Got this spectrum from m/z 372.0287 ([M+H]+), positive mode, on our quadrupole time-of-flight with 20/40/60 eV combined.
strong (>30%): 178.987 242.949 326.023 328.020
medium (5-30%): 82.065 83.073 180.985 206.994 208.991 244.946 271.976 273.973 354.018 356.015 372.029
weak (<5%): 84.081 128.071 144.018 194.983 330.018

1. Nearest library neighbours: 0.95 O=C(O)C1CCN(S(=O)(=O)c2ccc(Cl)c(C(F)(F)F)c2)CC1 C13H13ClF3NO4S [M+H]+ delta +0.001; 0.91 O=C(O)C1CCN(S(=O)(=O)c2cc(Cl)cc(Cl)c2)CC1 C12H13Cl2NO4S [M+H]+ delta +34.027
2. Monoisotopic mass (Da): 371.0206
3. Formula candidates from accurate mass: C10H15Cl2N5O4S (-2.0 ppm), C13H13ClF3NO4S (+2.2 ppm), C10H15F5NO2PS2 (+3.3 ppm); 162 CHNOPSFCl formulas within 10 ppm
4. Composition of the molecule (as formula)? C13H13ClF3NO4S
5. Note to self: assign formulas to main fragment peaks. 354.018 C13H12ClF3NO3S+; 326.023 C12H12ClF3NO2S+; 271.976 C8H6ClF3NO2S+; 242.949 C7H3ClF3O2S+; 178.987 C7H3ClF3+; 84.081 C5H10N+; 83.073 C5H9N+; 82.065 C5H8N+
6. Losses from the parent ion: H2O (water) to 354.018; CH2O2 (formic acid (or H2O + CO)) to 326.023
7. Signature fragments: 84.081 = tetrahydropyridinium (piperidine type)
8. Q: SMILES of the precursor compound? O=C(O)C1CCN(S(=O)(=O)c2cc(C(F)(F)F)ccc2Cl)CC1
